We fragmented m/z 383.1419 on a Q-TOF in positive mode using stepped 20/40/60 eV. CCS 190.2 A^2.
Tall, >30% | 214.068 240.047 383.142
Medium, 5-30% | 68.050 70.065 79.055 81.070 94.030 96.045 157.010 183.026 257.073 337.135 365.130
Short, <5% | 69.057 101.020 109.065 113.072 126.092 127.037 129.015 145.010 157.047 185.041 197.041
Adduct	[M+H]+
Neutral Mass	382.1340
Formula	C18H20F2N2O5
Precursor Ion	C18H21F2N2O5+
Fragments	365.130 C18H19F2N2O4+; 337.135 C17H19F2N2O3+; 257.073 C11H11F2N2O3+; 240.047 C11H8F2NO3+; 214.068 C10H10F2NO2+; 157.010 C7H3F2O2+; 81.070 C6H9+; 68.050 C4H6N+
Neutral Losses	H2O (water) to 365.130, CH2O2 (formic acid (or H2O + CO)) to 337.135
Smiles	O=C(O)C1CCC(NC(=O)N2CC3Oc4c(F)ccc(F)c4OC3C2)CC1
